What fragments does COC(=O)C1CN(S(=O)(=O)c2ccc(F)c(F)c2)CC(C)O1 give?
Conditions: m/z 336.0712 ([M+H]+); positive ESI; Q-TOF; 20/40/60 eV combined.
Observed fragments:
276.050;100.0,
113.020;60.0,
98.060;34.1,
70.066;27.6,
176.982;19.9,
141.026;18.7,
99.068;14.5,
159.089;11.6,
278.030;6.4,
114.055;6.0,
336.071;4.6,
248.056;4.2,
70.029;4.0,
160.987;3.9,
246.003;2.6,
206.009;2.2
CCS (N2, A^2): 174.8
